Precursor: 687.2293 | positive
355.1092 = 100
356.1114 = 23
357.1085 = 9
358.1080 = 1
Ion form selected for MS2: [2M+Na]+. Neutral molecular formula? C17H20N2O3S. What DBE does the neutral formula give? 9. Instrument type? Bruker timsTOF Pro 2. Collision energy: 40 eV. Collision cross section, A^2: 244.4.
